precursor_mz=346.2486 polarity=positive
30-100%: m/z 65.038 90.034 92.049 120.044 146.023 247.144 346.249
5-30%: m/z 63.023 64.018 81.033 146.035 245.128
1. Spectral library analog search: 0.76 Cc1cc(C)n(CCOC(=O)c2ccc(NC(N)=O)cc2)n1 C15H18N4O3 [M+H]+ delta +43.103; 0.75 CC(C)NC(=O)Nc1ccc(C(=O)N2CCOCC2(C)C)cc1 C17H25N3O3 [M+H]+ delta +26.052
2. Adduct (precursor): [M+H]+
3. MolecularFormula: C20H31N3O2
4. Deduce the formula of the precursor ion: C20H32N3O2+
5. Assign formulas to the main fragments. 120.044 C7H6NO+, 90.034 C6H4N+, 65.038 C5H5+
6. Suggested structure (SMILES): CCCN(CCC)C(=O)c1ccc(NC(=O)NC2CCCCC2)cc1
7. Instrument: Orbitrap ID-X, MSn scans merged into one pseudo-MS2
8. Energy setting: NCE 20/40/45/60 merged
